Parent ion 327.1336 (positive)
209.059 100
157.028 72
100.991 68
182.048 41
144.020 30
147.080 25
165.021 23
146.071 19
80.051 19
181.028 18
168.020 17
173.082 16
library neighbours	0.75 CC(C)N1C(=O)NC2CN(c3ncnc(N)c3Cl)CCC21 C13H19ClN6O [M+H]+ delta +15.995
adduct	[M+H]+
candidate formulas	C13H19ClN6O2 (+1.6 ppm), C11H24ClN4O3P (-3.5 ppm), C16H23FN2S2 (-7.2 ppm), C21H20ClF (+7.9 ppm); 57 CHNOPSFCl formulas within 10 ppm
formula	C13H19ClN6O2
precursor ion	C13H20ClN6O2+
fragments	209.059 C9H10ClN4+, 182.048 C8H9ClN3+, 181.028 C7H6ClN4+, 173.082 C9H9N4+, 146.071 C8H8N3+, 80.051 C5H6N+
smiles	COCCN1C(=O)NC2CN(c3ncnc(N)c3Cl)CCC21
instrument	Bruker timsTOF Pro 2
collision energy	60 eV
ccs	164.9
